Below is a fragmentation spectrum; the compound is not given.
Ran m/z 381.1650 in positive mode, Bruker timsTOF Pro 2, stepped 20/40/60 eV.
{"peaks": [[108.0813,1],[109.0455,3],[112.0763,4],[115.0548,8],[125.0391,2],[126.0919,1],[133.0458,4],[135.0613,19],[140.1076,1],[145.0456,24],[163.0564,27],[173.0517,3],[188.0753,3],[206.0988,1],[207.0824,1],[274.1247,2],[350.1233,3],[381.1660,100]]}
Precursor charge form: [M+H]+. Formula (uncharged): C19H25FN2O3S. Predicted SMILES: CN=S1(=O)CCC2(CC1)CN(C(=O)C1CC1c1cccc(F)c1)CCO2.
